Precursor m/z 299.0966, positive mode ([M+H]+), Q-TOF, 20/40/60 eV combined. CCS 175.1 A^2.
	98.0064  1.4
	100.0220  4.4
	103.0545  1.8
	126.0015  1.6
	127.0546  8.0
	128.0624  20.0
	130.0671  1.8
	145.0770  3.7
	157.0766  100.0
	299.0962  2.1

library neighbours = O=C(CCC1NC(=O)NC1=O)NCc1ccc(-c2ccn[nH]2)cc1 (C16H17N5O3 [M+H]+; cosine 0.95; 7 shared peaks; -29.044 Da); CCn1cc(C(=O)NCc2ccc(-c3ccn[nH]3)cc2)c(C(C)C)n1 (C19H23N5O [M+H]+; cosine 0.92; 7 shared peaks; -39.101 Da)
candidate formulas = C15H14N4OS (+1.6 ppm), C12H15FN4O2S (-2.2 ppm), C10H18O10 (-2.3 ppm), C12H12F6N2 (-3.8 ppm), C17H15ClN2O (+6.8 ppm); 46 CHNOPSFCl formulas within 10 ppm
formula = C15H14N4OS
fragments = 157.0766 C10H9N2+; 145.0770 C9H9N2+; 100.0220 C4H6NS+
smiles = c1cc(CNC(=O)c2cnc(C)s2)ccc1-c1ccn[nH]1
